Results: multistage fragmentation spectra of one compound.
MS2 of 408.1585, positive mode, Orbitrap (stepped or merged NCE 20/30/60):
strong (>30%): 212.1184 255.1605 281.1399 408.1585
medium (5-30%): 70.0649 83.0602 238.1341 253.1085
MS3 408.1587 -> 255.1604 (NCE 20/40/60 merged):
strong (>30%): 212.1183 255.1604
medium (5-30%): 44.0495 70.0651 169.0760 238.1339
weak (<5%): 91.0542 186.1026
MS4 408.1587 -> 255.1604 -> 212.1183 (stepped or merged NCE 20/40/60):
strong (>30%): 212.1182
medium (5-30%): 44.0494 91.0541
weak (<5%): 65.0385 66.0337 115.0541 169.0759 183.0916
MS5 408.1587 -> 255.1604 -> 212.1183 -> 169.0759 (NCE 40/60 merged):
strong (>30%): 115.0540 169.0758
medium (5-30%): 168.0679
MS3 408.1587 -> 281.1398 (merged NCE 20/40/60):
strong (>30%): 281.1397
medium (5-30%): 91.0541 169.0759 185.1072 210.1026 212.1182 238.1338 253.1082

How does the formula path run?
C22H23ClN5O+ -(C7H4ClNO)-> C15H19N4+ -(C2H5N)-> C13H14N3+ -(C2H5N)-> C11H9N2+
C22H23ClN5O+ -(C6H6ClN)-> C16H17N4O+
{"adduct": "[M+H]+", "formula": "C22H22ClN5O", "smiles": "c1(C)ccccc1-c1ccc(N2CCN(C(=O)Nc3ccccc3Cl)CC2)nn1"}
